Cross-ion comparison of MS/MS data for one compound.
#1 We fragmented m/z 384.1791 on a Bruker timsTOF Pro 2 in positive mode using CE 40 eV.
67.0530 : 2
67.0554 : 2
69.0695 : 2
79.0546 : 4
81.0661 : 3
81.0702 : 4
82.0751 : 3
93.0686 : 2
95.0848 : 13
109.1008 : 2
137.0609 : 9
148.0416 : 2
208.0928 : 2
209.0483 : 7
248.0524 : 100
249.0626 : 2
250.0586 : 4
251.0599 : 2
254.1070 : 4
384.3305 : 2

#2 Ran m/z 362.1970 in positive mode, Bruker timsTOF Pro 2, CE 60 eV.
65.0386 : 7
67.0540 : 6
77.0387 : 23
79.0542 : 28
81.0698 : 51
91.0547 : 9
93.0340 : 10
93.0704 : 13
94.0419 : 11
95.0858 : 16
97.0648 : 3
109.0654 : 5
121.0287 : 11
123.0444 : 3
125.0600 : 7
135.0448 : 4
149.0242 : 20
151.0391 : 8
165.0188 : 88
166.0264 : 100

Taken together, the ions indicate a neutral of 361.1899 from 384.1791 as [M+Na]+; 361.1897 from 362.1970 as [M+H]+.
Question: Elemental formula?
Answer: C20H27NO5
Question: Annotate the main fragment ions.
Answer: from the [M+Na]+ precursor, 248.0524 C10H11NNaO5+; 137.0609 C8H9O2+; 95.0848 C7H11+; 81.0702 C6H9+; 79.0546 C6H7+
Question: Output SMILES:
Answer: COc1cc(C(=O)OC2CC3CC(C2C)C3(C)C)ccc1OCC(N)=O
Question: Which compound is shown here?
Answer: 2,6,6-trimethylbicyclo[3.1.1]heptan-3-yl 4-(carbamoylmethoxy)-3-methoxybenzoate
